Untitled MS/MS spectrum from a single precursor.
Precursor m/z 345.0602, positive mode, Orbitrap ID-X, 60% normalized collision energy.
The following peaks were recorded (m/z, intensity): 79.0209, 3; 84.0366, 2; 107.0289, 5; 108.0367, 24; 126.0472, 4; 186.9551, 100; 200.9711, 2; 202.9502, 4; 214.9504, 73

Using [M+H]+, the arithmetic 345.0602 - 1.0073 gives 344.0529 Da for M.
Elemental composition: C14H18BrFN2O2, -1.9 ppm, RDBE 6.
Sub-formulas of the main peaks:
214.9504 C8H5BrFO+, loss of C6H14N2O
202.9502 C7H5BrFO+, loss of C7H14N2O
186.9551 C7H5BrF+, loss of C7H14N2O2
108.0367 C7H5F+, loss of C7H14BrN2O2
107.0289 C7H4F+, loss of C7H15BrN2O2
Fragment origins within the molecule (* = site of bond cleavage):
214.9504 *C(=O)c1cc(F)cc(Br)c1C
202.9502 *C(=O)c1cc(F)cc(Br)c1*
186.9551 *c1cc(F)cc(Br)c1C
108.0367 *c1cc(F)cc(*)c1C
Matched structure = 2-[1-(3-bromo-5-fluoro-2-methylphenyl)-N-(2-methylpropyl)formamido]acetamide, C14H18BrFN2O2, Cc1c(Br)cc(F)cc1C(=O)N(CC(N)=O)CC(C)C
